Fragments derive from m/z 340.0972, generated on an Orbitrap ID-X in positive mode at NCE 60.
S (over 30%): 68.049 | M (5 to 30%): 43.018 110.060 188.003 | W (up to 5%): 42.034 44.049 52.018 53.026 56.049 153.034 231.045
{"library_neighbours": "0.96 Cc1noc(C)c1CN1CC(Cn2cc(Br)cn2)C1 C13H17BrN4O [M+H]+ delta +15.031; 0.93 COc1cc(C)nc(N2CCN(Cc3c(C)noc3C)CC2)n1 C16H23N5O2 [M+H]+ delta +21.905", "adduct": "[M+H]+", "formula": "C16H19Cl2N3O", "precursor_ion": "C16H20Cl2N3O+", "smiles": "Cc1noc(C)c1CN1CCN(c2cccc(Cl)c2Cl)CC1", "name": "1-(2,3-dichlorophenyl)-4-[(3,5-dimethyl-1,2-oxazol-4-yl)methyl]piperazine"}
